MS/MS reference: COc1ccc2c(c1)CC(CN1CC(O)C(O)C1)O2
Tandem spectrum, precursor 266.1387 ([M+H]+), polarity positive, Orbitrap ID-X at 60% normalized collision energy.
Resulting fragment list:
mass        norm. int.  assignment
-----------------------------------
44.0494     20          C2H6N+
58.0650     12          C3H8N+
79.0540     38          C6H7+
81.0696     13          C6H9+
82.0649     9           C5H8N+
94.0411     9           C6H6O+
95.0489     18          C6H7O+
100.0755    31          C5H10NO+
103.0540    15          C8H7+
105.0333    15          C7H5O+
105.0697    22          C8H9+
109.0646    53          C7H9O+
116.0704    25          C5H10NO2+
130.0861    21          C6H12NO2+
135.0803    13          C9H11O+
137.0596    100         C8H9O2+
